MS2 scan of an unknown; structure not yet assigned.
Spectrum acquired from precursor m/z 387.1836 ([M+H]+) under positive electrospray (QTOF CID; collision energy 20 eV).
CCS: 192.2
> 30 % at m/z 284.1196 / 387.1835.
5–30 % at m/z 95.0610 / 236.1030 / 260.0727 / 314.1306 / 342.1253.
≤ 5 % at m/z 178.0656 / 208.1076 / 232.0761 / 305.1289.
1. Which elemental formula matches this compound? C20H23FN4O3
2. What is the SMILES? CCN1C(=O)COC(C(=O)N2CCCc3c(F)cccc32)C1c1cnn(C)c1
